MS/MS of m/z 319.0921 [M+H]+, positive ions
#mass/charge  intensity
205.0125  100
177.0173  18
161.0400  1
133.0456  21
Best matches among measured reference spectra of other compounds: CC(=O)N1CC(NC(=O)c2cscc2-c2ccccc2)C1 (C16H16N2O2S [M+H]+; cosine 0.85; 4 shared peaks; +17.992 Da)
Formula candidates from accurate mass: C16H15FN2O2S (+3.1 ppm), C9H16F2N2O8 (-8.3 ppm), C15H14F4O3 (-9.7 ppm); 74 CHNOPSFCl formulas within 10 ppm
Suggest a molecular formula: C16H15FN2O2S
Precursor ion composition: C16H16FN2O2S+
Product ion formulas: 205.0125 C11H6FOS+, 177.0173 C10H6FS+
What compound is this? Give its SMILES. NC(=O)C1CCN(C(=O)c2sccc2-c2ccc(F)cc2)C1
Which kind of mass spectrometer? Bruker timsTOF Pro 2
Collision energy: 40 eV
